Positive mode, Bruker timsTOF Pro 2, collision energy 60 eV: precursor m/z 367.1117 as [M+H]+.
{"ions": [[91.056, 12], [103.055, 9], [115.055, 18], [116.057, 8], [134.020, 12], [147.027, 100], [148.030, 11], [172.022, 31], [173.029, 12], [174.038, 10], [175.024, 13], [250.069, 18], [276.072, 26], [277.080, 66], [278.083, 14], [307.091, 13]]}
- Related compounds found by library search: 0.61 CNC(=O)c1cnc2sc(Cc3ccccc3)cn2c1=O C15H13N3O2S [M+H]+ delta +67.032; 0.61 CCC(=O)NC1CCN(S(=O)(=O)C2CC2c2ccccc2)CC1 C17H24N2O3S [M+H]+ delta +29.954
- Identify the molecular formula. C20H18N2O3S
- Peaks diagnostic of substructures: 91.056 = benzyl/tropylium
- Assigned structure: COC(C(=O)Nc1nc(-c2ccc3c(c2)COC3)cs1)c1ccccc1
- Give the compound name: N-[4-(1,3-dihydro-2-benzofuran-5-yl)-1,3-thiazol-2-yl]-2-methoxy-2-phenylacetamide
